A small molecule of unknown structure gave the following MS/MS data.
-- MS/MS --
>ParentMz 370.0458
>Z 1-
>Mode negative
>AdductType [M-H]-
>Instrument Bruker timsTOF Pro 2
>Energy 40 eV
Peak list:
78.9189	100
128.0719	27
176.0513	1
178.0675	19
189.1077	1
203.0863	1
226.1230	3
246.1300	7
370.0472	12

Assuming [M-H]-, subtracting the adduct gives 370.0458 + 1.0073 = 371.0531 Da for the neutral.
The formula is C16H19BrFNO3 (-0.4 ppm, RDBE 7).
Fragment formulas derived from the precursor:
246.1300 C15H17FNO-, loss of CHBrO2
226.1230 C15H16NO-, loss of CH2BrFO2
178.0675 C10H9FNO-, loss of C6H9BrO2
128.0719 C6H10NO2-, loss of C10H8BrFO
78.9189 Br-, loss of C16H18FNO3; bromide
Output: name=1-[3-(3-bromo-4-fluorophenyl)-2-methylpropanoyl]piperidine-4-carboxylic acid; formula=C16H19BrFNO3; smiles=CC(Cc1ccc(F)c(Br)c1)C(=O)N1CCC(C(=O)O)CC1
